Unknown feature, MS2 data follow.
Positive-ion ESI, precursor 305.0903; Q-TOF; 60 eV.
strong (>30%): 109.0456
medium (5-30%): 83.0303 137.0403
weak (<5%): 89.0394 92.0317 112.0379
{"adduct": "[M+H]+", "precursor_ion": "C13H13F4N2O2+", "formula": "C13H12F4N2O2", "rdbe": "7", "name": "1-(3-fluoro-5-methylbenzoyl)-3-(2,2,2-trifluoroethyl)imidazolidin-4-one", "smiles": "Cc1cc(F)cc(C(=O)N2CC(=O)N(CC(F)(F)F)C2)c1"}
